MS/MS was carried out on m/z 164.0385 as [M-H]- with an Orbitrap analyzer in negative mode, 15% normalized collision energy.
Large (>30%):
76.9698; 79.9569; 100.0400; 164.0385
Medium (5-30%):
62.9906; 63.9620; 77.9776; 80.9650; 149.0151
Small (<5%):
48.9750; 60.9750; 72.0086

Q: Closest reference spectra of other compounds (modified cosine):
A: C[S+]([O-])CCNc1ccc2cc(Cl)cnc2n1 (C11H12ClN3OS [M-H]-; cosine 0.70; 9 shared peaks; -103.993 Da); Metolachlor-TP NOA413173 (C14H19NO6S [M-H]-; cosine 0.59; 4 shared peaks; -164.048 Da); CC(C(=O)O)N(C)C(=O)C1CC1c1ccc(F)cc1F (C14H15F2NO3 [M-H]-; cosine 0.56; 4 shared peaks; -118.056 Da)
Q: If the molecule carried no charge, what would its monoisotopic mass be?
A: 165.0460
Q: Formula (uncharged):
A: C5H11NO3S
Q: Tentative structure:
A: C(CC(N)C(=O)O)[S+](C)[O-]
